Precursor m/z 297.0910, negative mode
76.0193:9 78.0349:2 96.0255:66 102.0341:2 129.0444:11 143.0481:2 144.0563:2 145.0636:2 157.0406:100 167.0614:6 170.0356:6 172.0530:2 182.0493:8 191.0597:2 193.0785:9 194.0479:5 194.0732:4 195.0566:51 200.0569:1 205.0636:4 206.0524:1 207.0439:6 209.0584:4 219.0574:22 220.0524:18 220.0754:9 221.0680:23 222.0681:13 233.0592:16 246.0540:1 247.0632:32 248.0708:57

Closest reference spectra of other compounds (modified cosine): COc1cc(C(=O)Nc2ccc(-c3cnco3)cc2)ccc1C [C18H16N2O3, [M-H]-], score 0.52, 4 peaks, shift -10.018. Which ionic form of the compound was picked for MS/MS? [M-H]-. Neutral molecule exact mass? 298.0978. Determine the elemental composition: C14H11FN6O. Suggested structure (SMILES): O=C(Nc1ccc(Cc2nnn[nH]2)cc1)c1ccncc1F. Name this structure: 3-fluoro-N-{4-[(1H-1,2,3,4-tetrazol-5-yl)methyl]phenyl}pyridine-4-carboxamide. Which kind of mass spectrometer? Bruker timsTOF Pro 2. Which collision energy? 40 eV. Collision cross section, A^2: 178.8.
